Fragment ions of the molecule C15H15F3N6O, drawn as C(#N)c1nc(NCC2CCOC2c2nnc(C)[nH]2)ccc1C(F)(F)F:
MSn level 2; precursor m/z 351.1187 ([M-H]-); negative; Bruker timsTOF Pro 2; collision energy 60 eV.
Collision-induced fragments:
[122.0725,1.000], [186.0294,0.672], [126.0095,0.268], [119.0046,0.243], [166.0223,0.186], [146.0151,0.112], [114.0157,0.110], [134.0716,0.109], [94.0099,0.099], [121.0640,0.087], [139.0111,0.086], [110.0361,0.074], [159.0175,0.070], [132.0569,0.059], [74.0035,0.051], [88.0004,0.036]
Collision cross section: 180.5
